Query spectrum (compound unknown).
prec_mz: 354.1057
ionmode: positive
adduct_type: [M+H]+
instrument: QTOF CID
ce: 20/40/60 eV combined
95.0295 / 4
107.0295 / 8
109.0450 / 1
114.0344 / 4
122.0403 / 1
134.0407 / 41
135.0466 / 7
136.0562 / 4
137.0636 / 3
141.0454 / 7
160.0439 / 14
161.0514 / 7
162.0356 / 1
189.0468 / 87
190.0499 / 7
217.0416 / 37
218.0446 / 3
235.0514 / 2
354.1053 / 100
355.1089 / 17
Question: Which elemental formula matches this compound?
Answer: C19H13F2N3O2
Question: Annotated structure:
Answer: O=C(c1nn(-c2ccc(F)cc2)ccc1=O)N1CCc2cc(F)ccc21
